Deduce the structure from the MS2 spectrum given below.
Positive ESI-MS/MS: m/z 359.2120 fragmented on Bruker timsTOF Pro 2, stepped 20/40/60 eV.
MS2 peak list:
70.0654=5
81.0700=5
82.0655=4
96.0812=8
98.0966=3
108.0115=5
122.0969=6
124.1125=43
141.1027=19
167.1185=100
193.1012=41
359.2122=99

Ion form [M+H]+; neutral M computed as 359.2120 - 1.0073 = 358.2047.
Of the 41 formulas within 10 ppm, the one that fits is C16H30N4O3S (+2.4 ppm, RDBE 4).
Identify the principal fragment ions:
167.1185 C9H15N2O+, loss of C7H16N2O2S
141.1027 C7H13N2O+, loss of C9H18N2O2S
124.1125 C8H14N+, loss of C8H17N3O3S
122.0969 C8H12N+, loss of C8H19N3O3S
96.0812 C6H10N+, loss of C10H21N3O3S
Substructure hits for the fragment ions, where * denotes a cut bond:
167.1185 *C(=O)NC1CCN(C2CC2)CC1
124.1125 *C1CCN(C2CC2)CC1
122.0969 *C1CCN(C2CC2)CC1
Record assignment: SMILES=CS(=O)(=O)NCC1CCCN(C(=O)NC2CCN(C3CC3)CC2)C1; formula=C16H30N4O3S
